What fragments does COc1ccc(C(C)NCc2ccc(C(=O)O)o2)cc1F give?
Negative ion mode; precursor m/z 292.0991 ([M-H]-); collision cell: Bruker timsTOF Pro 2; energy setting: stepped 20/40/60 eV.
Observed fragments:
Dominant (above 30% of base peak): m/z 248.1094
Intermediate (5-30%): m/z 152.0519; 218.0627; 218.0991
Minor (below 5%): m/z 110.0171; 125.0412; 136.0210; 137.0408; 138.0488; 190.0674; 193.0542; 206.0628; 228.1032; 292.1000
